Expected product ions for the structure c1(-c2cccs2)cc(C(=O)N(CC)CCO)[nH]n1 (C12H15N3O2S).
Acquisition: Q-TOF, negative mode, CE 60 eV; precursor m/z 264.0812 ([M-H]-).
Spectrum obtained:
tall, over 30% at m/z 107.9909,149.0178 [C7H5N2S-].
medium, 5 to 30% at m/z 65.0148 [C3HN2-],80.9792 [C4HS-],82.9955 [C4H3S-],91.0300,118.9952,146.9911,177.0127 [C8H5N2OS-].
short, up to 5% at m/z 81.9735,175.0329,176.0420,204.0237 [C9H6N3OS-].
